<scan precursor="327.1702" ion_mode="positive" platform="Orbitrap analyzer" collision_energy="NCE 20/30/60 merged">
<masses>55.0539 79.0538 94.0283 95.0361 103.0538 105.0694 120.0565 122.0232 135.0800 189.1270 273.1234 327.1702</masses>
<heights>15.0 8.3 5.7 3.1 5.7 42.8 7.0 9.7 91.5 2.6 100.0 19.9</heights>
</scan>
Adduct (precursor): [M+H]+. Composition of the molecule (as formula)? C19H22N2O3. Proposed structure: COc1ccccc1CCNC(=O)c1ccnc(OCC2CC2)c1. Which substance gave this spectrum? 2-(cyclopropylmethoxy)-N-[2-(2-methoxyphenyl)ethyl]pyridine-4-carboxamide.
